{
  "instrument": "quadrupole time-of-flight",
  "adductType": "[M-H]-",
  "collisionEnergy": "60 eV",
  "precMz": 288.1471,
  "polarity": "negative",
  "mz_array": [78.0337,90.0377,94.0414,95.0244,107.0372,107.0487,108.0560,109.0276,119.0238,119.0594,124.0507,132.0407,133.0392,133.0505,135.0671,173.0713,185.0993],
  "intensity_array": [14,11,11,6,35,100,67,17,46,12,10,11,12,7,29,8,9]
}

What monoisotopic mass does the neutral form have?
289.1539
Which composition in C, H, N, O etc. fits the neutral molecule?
C14H19N5O2
Annotate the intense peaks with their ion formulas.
119.0238 C6H3N2O-; 108.0560 C5H6N3-; 107.0487 C7H7O-
Substructure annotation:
methoxy, tertiary amine, pyridine, pyrrolidine
What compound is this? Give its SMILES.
COc1cncc(CN2CC(OC)C(c3c[nH]nn3)C2)c1
